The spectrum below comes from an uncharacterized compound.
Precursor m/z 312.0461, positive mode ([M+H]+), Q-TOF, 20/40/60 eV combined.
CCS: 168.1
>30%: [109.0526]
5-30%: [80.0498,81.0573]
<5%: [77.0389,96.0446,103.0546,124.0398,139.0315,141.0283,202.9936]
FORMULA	C14H14ClNO3S
SMILES	Cc1cc(S(=O)(=O)Nc2cccc(O)c2)c(C)cc1Cl
